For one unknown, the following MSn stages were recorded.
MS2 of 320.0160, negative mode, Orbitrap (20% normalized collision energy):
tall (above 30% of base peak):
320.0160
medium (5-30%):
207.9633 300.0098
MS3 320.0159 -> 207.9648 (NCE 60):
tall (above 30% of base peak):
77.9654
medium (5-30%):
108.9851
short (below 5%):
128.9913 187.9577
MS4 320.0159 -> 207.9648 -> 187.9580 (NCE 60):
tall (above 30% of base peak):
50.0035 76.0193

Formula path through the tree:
C12H12ClFNO4S- -(C6H8O2)-> C6H4ClFNO2S- -(FH)-> C6H3ClNO2S-
- Which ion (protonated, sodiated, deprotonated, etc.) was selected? [M-H]-
- Composition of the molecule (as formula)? C12H13ClFNO4S
- Assigned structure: O=C(O)C1CCC(NS(=O)(=O)c2ccc(Cl)cc2F)C1
